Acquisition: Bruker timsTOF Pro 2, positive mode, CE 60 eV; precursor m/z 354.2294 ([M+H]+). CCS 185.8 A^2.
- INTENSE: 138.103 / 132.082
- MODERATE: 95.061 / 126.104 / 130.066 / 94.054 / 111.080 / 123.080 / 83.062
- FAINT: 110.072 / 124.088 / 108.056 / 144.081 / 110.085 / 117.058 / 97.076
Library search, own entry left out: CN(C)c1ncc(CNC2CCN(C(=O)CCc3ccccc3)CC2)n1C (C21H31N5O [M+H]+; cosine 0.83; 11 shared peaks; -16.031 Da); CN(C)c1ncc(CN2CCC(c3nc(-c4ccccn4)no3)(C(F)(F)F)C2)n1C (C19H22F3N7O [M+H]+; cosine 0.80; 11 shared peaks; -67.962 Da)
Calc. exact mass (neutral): 353.2216
Candidate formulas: C17H36FNOS2 (-0.3 ppm), C20H27N5O (+1.6 ppm), C15H33FN3O3P (-6.3 ppm), C12H28FN7O4 (+9.7 ppm); 23 CHNOPSFCl formulas within 10 ppm
Top-ranked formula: C20H27N5O
Sum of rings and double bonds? 10
Please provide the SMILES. CN(C)c1ncc(CN2Cc3ccccc3CC2C(=O)NC2CC2)n1C
